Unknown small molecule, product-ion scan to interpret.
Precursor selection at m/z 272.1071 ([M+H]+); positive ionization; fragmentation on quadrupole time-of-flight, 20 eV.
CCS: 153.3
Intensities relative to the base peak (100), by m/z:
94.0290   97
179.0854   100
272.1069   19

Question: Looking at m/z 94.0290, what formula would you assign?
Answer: C5H4NO+
Question: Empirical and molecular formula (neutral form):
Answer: C11H17N3O3S
Question: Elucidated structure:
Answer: CS(=O)(=O)N1CCCN(C(=O)c2cc[nH]c2)CC1
